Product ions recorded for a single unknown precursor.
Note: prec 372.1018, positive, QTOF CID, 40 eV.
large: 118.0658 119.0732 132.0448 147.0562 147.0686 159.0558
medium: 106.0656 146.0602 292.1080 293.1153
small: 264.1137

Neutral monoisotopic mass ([M+H]+): 372.1018 - 1.0073 = 371.0945 Da
123 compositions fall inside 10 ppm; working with C18H17N3O4S (+1.5 ppm; RDBE 12).
Explaining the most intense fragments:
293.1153 C17H15N3O2+, loss of CH3O2S
292.1080 C17H14N3O2+, loss of CH4O2S
159.0558 C9H7N2O+, loss of C9H11NO3S
147.0686 C9H9NO+, loss of C9H9N2O3S
147.0562 C8H7N2O+, loss of C10H11NO3S
132.0448 C8H6NO+, loss of C10H12N2O3S
119.0732 C8H9N+, loss of C10H9N2O4S
118.0658 C8H8N+, loss of C10H10N2O4S
106.0656 C7H8N+, loss of C11H10N2O4S
Fragmentation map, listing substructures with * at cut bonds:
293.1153 *Cc1ccc(NC(=O)Cn2ncc(=O)c3ccccc32)cc1
292.1080 *Cc1ccc(NC(=O)Cn2ncc(=O)c3ccccc32)cc1
159.0558 *Cn1ncc(=O)c2ccccc21
147.0686 *CC(=O)Nc1ccc(C*)cc1
Solution: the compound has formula C18H17N3O4S and SMILES S(C)(=O)(=O)Cc1ccc(NC(=O)Cn2ncc(=O)c3ccccc32)cc1.
